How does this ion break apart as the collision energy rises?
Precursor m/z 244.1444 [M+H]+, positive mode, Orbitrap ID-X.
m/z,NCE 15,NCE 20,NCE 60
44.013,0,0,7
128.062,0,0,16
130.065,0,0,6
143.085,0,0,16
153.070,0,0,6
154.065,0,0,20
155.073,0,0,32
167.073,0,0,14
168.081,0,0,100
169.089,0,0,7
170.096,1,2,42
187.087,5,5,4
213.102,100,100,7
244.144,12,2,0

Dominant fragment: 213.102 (C13H13N2O+) at low energy, 168.081 (C12H10N+) at high energy.
- Top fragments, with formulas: 213.102 C13H13N2O+, 170.096 C12H12N+, 168.081 C12H10N+, 167.073 C12H9N+, 155.073 C11H9N+, 154.065 C11H8N+, 128.062 C10H8+
- Assigned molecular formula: C14H17N3O
- What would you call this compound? Frovatriptan
- Write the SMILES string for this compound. c1(C(N)=O)ccc2[nH]c3c(c2c1)CC(NC)CC3
